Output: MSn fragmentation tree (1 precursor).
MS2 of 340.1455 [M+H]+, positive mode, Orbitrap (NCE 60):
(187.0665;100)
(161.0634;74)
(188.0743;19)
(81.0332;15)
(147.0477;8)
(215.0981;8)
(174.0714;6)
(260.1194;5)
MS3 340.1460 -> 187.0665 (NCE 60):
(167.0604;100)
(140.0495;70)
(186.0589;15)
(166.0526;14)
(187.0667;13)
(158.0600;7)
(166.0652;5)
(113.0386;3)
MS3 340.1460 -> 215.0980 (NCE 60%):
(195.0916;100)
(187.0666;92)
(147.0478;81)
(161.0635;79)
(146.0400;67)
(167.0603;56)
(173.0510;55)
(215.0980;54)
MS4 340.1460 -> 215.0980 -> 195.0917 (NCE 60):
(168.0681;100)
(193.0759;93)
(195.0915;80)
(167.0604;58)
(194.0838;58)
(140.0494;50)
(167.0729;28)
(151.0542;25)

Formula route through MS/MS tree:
C19H19FN3O2+ -(C8H11NO2)-> C11H8FN2+
C19H19FN3O2+ -(C6H7NO2)-> C13H12FN2+ -(FH)-> C13H11N2+
1. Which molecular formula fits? C19H18FN3O2
2. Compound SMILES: c1ccc2c(N3CCCC3C(=O)NCc3ccco3)ccnc2c1F
